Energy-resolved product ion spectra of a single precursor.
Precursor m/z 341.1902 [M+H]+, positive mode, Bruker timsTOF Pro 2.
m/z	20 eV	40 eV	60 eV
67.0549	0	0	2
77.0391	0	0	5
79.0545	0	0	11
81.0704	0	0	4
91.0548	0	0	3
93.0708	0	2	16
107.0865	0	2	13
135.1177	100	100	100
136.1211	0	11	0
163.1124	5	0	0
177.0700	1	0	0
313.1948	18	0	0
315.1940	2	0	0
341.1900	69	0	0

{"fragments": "313.1948 C16H29N2O2S+; 135.1177 C10H15+; 107.0865 C8H11+; 93.0708 C7H9+; 79.0545 C6H7+", "formula": "C17H28N2O3S", "smiles": "CS(=O)(=O)N1CCCN(C(=O)C23CC4CC(CC(C4)C2)C3)CC1", "name": "1-(adamantane-1-carbonyl)-4-methanesulfonyl-1,4-diazepane"}
